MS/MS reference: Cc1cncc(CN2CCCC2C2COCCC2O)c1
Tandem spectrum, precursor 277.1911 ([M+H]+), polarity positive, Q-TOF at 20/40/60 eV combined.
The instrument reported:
mz,intensity
277.192,100
106.066,51
170.119,27
108.082,21
77.040,16
79.055,9
175.124,9
259.181,7
